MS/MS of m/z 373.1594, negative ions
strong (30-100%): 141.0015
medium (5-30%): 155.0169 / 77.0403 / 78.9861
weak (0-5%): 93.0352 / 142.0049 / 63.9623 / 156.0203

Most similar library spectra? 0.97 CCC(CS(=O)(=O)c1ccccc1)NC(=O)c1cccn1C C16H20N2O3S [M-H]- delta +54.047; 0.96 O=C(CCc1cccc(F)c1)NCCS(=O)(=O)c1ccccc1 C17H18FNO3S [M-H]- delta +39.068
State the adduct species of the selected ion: [M-H]-
Monoisotopic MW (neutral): 374.1664
Candidate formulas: C20H26N2O3S (+0.7 ppm), C17H28Cl2N4O (+7.1 ppm), C13H26F3N4O3P (-7.4 ppm), C12H27FN4O6S (+8.4 ppm); 88 CHNOPSFCl formulas within 10 ppm
Q: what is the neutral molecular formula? C20H26N2O3S
Annotated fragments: 155.0169 C7H7O2S-, 141.0015 C6H5O2S-, 78.9861 CH3O2S-, 77.0403 C6H5-
Note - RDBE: 9
Compound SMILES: CCC(CS(=O)(=O)c1ccccc1)NC(=O)c1cccn1C1CCCC1
Instrument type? Bruker timsTOF Pro 2
Which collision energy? 40 eV
CCS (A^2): 186.6
